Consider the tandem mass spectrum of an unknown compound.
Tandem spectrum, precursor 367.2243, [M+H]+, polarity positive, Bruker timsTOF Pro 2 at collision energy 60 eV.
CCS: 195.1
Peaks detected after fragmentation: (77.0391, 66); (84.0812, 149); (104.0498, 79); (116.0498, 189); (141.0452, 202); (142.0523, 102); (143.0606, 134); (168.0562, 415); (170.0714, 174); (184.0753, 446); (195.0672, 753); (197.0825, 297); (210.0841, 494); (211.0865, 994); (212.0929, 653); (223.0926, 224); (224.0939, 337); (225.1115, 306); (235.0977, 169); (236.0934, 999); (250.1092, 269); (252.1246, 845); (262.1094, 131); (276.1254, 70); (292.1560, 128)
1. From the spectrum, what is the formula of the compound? C20H26N6O
2. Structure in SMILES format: COCCN1C(C)CN(c2ncnc3c2ncn3-c2ccccc2)CC1C
